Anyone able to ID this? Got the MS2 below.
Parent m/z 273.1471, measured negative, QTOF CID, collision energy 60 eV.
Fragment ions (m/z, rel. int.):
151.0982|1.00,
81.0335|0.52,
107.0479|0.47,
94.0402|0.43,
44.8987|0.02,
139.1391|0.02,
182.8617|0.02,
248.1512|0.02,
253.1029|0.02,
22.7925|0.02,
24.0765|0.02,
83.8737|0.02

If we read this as [M-H]-, the neutral should be 273.1471 + 1.0073 = 274.1544 Da.
Got 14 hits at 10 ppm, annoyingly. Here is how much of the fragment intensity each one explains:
C13H18N6O +0.6 ppm, 94%
C10H19FN6O2 -3.6 ppm, 94%
C12H22N2O5 +5.5 ppm, 94%
No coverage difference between C13H18N6O and C12H22N2O5 was observed; formula = C13H18N6O (+0.6 ppm, RDBE 8).
Annotated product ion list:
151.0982 C7H11N4-, loss of C6H6N2O
94.0402 C4H4N3-, loss of C9H13N3O
81.0335 C5H5O-, loss of C8H12N6
Assigned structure C(=O)(Cc1cnn(C)c1)N1CCCCC1c1nc[nH]n1; molecular formula C13H18N6O.
